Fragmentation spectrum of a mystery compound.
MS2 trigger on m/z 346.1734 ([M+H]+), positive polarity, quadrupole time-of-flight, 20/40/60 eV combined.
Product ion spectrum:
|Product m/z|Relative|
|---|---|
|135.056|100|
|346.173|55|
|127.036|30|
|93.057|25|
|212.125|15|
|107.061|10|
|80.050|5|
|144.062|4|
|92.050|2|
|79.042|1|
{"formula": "C19H21F2N3O", "smiles": "c1cc(F)cc(CN(C(=O)NCc2ccncc2)C2CCCC2)c1F"}
